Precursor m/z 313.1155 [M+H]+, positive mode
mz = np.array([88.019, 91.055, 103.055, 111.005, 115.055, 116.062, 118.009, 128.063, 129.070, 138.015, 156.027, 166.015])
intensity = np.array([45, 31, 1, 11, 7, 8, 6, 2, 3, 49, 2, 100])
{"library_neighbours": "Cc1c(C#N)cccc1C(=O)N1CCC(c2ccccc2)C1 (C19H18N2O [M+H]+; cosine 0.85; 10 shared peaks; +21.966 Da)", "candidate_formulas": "C10H21N2O7P (-1.3 ppm), C12H22ClFN2O2S (+2.5 ppm), C18H14F2N2O (+2.6 ppm), C11H22FN2O3PS (+3.0 ppm), C7H16F4N4O5 (+8.1 ppm); 52 CHNOPSFCl formulas within 10 ppm", "formula": "C18H14F2N2O", "fragments": "138.015 C7H2F2N+, 118.009 C7HFN+, 116.062 C9H8+, 111.005 C6HF2+", "smiles": "N#Cc1cc(F)c(C(=O)NC2(Cc3ccccc3)CC2)c(F)c1", "instrument": "Bruker timsTOF Pro 2", "collision_energy": "60 eV", "ccs": "169.6"}
